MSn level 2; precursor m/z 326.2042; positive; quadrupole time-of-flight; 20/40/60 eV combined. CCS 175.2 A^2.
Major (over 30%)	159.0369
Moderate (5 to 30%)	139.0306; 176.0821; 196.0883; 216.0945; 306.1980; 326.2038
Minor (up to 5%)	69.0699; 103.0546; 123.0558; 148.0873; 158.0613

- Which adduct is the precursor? [M+H]+
- Which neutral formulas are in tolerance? C12H31N5OS2 (-0.2 ppm), C17H25F2N3O (+1.1 ppm), C15H30F2NO2P (-4.0 ppm), C12H28FN5O2S (+6.6 ppm), C14H29F2N3OS (-9.3 ppm); 21 CHNOPSFCl formulas within 10 ppm
- Candidate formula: C17H25F2N3O
- Detected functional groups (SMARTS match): amide; pyrazole
- Connectivity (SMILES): CCC1CCC(N(C(=O)c2cnn(C)c2C(F)F)C2CC2)CC1
